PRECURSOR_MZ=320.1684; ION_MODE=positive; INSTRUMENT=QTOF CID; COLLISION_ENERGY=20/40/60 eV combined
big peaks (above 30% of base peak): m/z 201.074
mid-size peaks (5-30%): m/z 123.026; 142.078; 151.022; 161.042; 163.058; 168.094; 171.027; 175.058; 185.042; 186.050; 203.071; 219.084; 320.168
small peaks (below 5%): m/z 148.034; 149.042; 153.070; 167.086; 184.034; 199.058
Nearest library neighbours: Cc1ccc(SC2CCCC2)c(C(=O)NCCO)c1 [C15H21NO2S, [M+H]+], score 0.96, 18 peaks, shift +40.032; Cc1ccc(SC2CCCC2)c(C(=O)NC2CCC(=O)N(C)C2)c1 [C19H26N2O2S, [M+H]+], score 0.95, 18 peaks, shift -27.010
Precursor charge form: [M+H]+
Neutral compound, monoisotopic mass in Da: 319.1606
Which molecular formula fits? C18H25NO2S
Connectivity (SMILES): C1CN(C(=O)c2cc(C)ccc2SC2CCCC2)CCC1O
What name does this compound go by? 1-[2-(cyclopentylsulfanyl)-5-methylbenzoyl]piperidin-4-ol
